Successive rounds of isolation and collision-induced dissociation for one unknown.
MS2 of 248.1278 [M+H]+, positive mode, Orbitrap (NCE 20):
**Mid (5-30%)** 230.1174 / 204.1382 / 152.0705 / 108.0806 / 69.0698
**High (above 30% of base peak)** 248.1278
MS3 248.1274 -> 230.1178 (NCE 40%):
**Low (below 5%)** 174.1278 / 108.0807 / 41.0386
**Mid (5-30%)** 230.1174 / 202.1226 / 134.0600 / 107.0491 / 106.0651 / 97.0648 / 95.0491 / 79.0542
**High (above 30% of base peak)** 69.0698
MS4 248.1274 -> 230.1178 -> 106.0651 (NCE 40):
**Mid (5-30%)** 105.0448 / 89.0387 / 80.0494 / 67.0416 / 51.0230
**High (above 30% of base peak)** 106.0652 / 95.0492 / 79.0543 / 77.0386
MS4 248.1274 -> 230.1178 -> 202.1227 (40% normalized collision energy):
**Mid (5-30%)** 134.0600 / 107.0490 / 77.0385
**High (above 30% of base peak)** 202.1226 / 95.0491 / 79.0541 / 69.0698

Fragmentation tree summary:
C14H18NO3+ -(H2O)-> C14H16NO2+ -(C7H8O2)-> C7H8N+
C14H18NO3+ -(H2O)-> C14H16NO2+ -(CO)-> C13H16NO+
Q: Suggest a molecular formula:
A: C14H17NO3
Q: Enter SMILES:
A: Cc1cc(NC(=O)C2CCCC2)ccc1C(=O)O
